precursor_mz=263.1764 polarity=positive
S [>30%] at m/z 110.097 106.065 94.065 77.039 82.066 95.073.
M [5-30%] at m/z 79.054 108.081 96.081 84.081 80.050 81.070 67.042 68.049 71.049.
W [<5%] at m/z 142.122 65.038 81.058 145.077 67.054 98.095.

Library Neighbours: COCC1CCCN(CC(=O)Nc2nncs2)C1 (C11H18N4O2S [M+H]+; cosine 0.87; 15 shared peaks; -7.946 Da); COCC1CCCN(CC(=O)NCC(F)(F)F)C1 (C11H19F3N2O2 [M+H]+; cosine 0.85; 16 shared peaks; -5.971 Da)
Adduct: [M+H]+
Formula: C15H22N2O2
Smiles: C1C(COC)CCCN1CC(=O)Nc1ccccc1
Instrument: Bruker timsTOF Pro 2
Collision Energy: 60 eV
Ccs: 164.2
